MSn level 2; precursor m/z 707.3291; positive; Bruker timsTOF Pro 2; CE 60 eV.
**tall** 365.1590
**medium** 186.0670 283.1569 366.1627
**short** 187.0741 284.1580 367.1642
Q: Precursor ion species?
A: [2M+Na]+
Q: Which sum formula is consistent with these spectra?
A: C18H22N4O3
Q: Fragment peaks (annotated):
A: 365.1590 C18H22N4NaO3+, 283.1569 C16H19N4O+, 186.0670 C10H8N3O+
Q: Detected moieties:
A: ester; amide; methoxy; benzene ring
Q: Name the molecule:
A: methyl 1-(5-methyl-2-phenyl-2H-1,2,3-triazole-4-amido)cyclohexane-1-carboxylate
Q: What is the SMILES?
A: COC(=O)C1(NC(=O)c2nn(-c3ccccc3)nc2C)CCCCC1
